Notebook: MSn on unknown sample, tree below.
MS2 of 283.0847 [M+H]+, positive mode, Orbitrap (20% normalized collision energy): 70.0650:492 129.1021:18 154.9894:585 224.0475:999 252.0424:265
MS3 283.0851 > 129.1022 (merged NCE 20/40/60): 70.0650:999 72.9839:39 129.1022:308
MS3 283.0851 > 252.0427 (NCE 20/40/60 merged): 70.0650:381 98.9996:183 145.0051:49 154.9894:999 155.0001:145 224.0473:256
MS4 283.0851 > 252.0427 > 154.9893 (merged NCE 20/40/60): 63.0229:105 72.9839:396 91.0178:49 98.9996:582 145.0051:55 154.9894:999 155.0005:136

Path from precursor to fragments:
C13H16ClN2O3+ -(C7H3ClO2)-> C6H13N2O+
C13H16ClN2O3+ -(CH5N)-> C12H11ClNO3+ -(C5H7NO)-> C7H4ClO2+
Which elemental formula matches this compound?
C13H15ClN2O3
Annotation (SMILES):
CNC(=O)C1CCCN1C(=O)c1ccc(O)c(Cl)c1
